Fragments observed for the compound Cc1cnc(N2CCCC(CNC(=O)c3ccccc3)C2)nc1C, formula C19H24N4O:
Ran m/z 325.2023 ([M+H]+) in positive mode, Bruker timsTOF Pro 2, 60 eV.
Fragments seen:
m/z:77.0392 I:100 / m/z:105.0337 I:94 / m/z:150.1032 I:44 / m/z:136.0875 I:25 / m/z:107.0607 I:14 / m/z:162.1029 I:10 / m/z:176.1194 I:7 / m/z:124.0872 I:6 / m/z:109.0763 I:5 / m/z:94.0652 I:4 / m/z:80.0498 I:4 / m/z:202.1340 I:3
